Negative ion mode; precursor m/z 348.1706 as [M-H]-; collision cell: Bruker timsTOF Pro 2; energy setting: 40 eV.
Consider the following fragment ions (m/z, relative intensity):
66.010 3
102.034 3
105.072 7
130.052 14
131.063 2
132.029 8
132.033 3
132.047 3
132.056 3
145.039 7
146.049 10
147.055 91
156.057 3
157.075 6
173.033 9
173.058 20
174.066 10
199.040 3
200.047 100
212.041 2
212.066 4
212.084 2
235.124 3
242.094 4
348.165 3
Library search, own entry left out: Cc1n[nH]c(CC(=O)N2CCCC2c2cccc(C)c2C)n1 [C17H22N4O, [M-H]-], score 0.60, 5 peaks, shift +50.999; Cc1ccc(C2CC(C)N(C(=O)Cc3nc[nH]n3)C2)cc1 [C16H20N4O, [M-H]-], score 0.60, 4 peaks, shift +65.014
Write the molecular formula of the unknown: C21H23N3O2
Top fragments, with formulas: 200.047 C10H6N3O2-, 174.066 C9H8N3O-, 157.075 C10H9N2-, 130.052 C8H6N2-, 105.072 C8H9-
Double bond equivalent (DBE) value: 12
Any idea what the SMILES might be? Cc1ccc(CC(=O)Nc2c(C)cccc2-c2nc(C(C)C)no2)cc1
